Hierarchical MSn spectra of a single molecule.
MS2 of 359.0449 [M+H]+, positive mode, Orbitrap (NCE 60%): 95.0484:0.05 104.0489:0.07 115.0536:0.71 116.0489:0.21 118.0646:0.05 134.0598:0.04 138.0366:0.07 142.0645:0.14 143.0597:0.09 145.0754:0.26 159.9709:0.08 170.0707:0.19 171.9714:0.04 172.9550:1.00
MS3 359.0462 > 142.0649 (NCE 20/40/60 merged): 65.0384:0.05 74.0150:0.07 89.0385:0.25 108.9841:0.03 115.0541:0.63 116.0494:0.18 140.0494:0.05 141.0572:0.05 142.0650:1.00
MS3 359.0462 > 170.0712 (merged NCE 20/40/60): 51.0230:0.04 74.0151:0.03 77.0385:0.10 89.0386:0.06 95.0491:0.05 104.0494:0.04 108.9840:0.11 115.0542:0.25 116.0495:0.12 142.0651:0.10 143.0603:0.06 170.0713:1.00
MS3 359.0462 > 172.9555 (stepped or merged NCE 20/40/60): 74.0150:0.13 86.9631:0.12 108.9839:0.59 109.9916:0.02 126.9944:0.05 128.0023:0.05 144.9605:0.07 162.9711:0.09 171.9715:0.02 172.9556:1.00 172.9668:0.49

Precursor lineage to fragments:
C17H13Cl2N4O+ -(C7H5Cl2NO)-> C10H8N3+
C17H13Cl2N4O+ -(C10H10N4)-> C7H3Cl2O+
1. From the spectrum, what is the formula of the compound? C17H12Cl2N4O
2. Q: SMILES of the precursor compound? O=C(NN=Cc1cn[nH]c1-c1ccccc1)c1ccc(Cl)cc1Cl
